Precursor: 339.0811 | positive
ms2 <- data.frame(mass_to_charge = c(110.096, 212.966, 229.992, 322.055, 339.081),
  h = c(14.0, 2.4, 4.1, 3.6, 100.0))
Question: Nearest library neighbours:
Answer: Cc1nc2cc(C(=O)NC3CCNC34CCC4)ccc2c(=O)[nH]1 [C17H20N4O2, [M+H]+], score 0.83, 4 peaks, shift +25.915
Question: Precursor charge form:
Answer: [M+H]+
Question: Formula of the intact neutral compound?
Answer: C14H19BrN4O
Question: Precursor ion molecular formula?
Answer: C14H20BrN4O+
Question: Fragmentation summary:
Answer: 322.055 C14H17BrN3O+, 229.992 C7H9BrN3O+, 110.096 C7H12N+
Question: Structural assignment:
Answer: O=C(NC12CCCC1NCC2)c1nn2c(c1Br)CCC2
Question: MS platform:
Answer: Orbitrap ID-X
Question: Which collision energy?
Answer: NCE 20%
